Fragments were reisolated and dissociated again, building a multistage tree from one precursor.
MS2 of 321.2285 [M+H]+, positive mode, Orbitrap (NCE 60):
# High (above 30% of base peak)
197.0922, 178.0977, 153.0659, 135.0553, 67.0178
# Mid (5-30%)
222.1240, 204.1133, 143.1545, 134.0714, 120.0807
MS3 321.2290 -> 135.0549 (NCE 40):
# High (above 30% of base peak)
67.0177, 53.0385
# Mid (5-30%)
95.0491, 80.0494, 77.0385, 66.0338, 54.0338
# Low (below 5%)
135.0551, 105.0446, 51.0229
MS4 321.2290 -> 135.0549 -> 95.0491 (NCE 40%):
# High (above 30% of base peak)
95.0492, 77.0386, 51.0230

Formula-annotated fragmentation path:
C17H29N4O2+ -(C10H22N2O)-> C7H7N2O+ -(CN2)-> C6H7O+
Formula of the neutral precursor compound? C17H28N4O2
Molecular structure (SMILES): C1(C)OC(C)Cc2c(C(=O)N3CCN(CC(C)C)CC3)n[nH]c21
